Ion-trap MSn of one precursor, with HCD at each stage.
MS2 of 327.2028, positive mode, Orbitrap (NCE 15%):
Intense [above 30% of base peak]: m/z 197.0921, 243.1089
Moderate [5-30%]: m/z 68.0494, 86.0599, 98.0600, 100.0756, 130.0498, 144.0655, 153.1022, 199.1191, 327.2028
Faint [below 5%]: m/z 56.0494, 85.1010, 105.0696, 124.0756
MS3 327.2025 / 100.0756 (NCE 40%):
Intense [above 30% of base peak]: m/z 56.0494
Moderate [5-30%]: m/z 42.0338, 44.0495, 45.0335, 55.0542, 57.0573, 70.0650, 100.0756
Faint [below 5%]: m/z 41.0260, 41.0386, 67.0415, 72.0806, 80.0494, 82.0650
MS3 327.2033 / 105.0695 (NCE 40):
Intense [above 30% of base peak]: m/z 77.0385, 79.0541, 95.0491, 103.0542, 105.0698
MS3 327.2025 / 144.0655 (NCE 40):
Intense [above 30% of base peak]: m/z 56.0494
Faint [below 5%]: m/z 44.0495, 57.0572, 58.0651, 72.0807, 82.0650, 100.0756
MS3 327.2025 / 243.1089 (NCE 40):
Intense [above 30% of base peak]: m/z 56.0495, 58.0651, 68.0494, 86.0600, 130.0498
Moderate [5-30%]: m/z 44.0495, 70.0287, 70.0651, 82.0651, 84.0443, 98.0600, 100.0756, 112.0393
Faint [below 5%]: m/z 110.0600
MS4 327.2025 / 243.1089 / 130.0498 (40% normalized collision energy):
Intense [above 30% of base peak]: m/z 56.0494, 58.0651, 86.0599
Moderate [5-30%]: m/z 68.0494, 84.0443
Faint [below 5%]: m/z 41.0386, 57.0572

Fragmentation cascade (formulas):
C15H27N4O4+, minus C10H17N3O3 gives C5H10NO+
C15H27N4O4+, minus C9H17N3O gives C6H10NO3+
C15H27N4O4+, minus C6H12 gives C9H15N4O4+, minus C4H7N3O gives C5H8NO3+
Adduct: [M+H]+
Formula: C15H26N4O4
Smiles: CC(C)CC(C)OC(=O)N1CCOC(Cn2cc(CO)nn2)C1
